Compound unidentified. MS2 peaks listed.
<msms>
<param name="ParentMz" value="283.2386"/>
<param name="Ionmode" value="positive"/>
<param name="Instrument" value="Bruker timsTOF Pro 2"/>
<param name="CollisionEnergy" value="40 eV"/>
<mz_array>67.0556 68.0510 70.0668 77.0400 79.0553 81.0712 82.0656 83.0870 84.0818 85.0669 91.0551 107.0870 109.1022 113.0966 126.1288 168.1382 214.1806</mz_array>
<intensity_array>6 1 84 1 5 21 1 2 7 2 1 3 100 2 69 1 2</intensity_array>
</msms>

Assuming [M+H]+, what neutral mass results? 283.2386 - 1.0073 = 282.2313 Da.
Considering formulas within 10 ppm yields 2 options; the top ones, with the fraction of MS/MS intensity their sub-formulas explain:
C16H30N2O2 +2.1 ppm, 99%
C9H27FN8O +7.6 ppm, 1%
Result: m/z 214.1806 explained (C12H24NO2+, C16H30N2O2); not explained (C9H27FN8O).
We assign C16H30N2O2, which fits the MS/MS peaks best (+2.1 ppm; RDBE = 3).
The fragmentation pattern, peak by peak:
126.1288 C8H16N+, loss of C8H15NO2
109.1022 C8H13+, loss of C8H18N2O2
84.0818 C5H10N+, loss of C11H21NO2
81.0712 C6H9+, loss of C10H22N2O2
70.0668 C4H8N+, loss of C12H23NO2; pyrrolinium (proline/pyrrolidine immonium)
The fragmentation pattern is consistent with CCOC1CC(NC(=O)CC2CCCN2)C1(CC)CC, formula C16H30N2O2.
